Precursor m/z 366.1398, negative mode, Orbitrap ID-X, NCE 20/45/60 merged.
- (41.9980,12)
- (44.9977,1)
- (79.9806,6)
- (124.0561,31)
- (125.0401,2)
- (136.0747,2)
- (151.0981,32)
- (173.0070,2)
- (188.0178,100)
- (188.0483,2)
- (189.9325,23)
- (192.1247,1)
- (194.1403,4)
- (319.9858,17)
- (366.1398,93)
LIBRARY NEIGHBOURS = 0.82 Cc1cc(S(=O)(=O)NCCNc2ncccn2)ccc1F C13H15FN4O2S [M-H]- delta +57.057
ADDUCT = [M-H]-
CANDIDATE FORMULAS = C14H24F2N3O4P (-0.5 ppm), C16H22FN5O2S (-2.0 ppm), C14H25NO10 (-2.1 ppm), C24H18FN3 (-3.8 ppm), C12H24F3NO8 (+4.6 ppm); 38 CHNOPSFCl formulas within 5 ppm
FORMULA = C16H22FN5O2S
SMILES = Cc1nc(NCCNS(=O)(=O)c2cc(F)ccc2C)cc(N(C)C)n1
